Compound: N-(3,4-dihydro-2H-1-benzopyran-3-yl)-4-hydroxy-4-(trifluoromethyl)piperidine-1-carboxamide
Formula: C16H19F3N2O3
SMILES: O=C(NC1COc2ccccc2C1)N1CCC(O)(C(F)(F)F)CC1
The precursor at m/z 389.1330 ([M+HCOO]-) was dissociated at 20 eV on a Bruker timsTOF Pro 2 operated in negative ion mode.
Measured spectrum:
168.0636 (4), 191.0824 (12, C10H11N2O2-), 203.0819 (6, C11H11N2O2-), 273.1239 (86, C15H17N2O3-), 343.1271 (100, C16H18F3N2O3-)
CCS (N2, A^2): 193.5
